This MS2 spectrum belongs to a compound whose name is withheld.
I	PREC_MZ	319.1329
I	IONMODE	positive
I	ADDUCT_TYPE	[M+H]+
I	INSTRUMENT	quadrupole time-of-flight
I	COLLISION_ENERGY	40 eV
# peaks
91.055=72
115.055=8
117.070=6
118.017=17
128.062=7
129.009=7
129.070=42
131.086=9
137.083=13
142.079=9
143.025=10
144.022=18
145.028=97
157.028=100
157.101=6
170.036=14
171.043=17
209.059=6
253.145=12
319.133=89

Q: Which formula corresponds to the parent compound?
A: C16H19ClN4O
Q: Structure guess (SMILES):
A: Nc1ncnc(N2CCCC(CO)(c3ccccc3)C2)c1Cl
